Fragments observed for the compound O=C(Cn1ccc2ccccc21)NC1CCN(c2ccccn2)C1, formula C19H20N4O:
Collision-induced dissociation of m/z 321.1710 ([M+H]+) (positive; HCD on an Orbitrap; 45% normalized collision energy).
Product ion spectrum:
strong (>30%): 130.065 [C9H8N+]
medium (5-30%): 107.060 [C6H7N2+] 147.091 [C9H11N2+] 321.171 [C19H21N4O+]
weak (<5%): 95.060 [C5H7N2+] 119.060 [C7H7N2+] 132.080 [C9H10N+] 145.076 [C9H9N2+] 158.060 [C10H8NO+] 164.118 [C9H14N3+]
